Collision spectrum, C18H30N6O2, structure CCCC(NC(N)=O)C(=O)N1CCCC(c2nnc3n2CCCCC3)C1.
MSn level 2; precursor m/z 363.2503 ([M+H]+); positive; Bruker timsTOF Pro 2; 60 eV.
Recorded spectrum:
High (over 30%)	164.119 [C9H14N3+] 192.150 [C11H18N3+] 221.177 [C12H21N4+]
Mid (5 to 30%)	136.088 [C7H10N3+] 137.095 [C9H13O+] 148.088 [C8H10N3+] 150.103 [C8H12N3+] 152.119 [C8H14N3+] 190.135 [C11H16N3+] 204.150 [C12H18N3+]
Low (up to 5%)	122.072 [C6H8N3+] 134.072 [C7H8N3+] 149.095 [C10H13O+] 162.104 [C9H12N3+] 176.118 [C10H14N3+] 178.135 [C10H16N3+] 191.131 [C10H15N4+] 219.161 [C12H19N4+] 247.156 [C13H19N4O+]
CCS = 189.0
